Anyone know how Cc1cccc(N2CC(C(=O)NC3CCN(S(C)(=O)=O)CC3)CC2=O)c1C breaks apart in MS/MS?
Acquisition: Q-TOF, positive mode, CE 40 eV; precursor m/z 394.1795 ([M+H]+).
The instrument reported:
134.097 (100) <C9H12N+>
188.107 (6) <C12H14NO+>
162.059 (5) <C6H12NO2S+>
84.081 (2) <C5H10N+>
